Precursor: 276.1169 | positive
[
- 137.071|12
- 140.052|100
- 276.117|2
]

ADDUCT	[M+H]+
FORMULA	C14H17N3OS
GROUPS	amide, pyridine, thiazole
SMILES	Cc1cccc(C(=O)NC(C)(C)c2nc(C)cs2)n1
INSTRUMENT	Orbitrap ID-X
COLLISION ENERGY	NCE 20%
